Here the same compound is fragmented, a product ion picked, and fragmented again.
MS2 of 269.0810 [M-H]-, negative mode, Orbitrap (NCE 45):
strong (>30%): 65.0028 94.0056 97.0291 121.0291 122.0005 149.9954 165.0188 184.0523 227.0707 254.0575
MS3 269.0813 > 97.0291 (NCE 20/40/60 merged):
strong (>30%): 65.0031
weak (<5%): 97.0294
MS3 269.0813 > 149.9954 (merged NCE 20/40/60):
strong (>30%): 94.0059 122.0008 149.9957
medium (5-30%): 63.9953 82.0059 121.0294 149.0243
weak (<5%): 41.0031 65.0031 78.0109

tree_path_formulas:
C16H13O4- -(C11H8O2)-> C5H5O2-
C16H13O4- -(C9H11)-> C7H2O4-
FORMULA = C16H14O4
SMILES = COc1cc(O)cc2c1C(=O)CC(c1ccccc1)O2
NAME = Alpinetin
REPORTED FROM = Boesenbergia rotunda, Alpinia mutica, Mikania micrantha, Etlingera elatior and 11 more
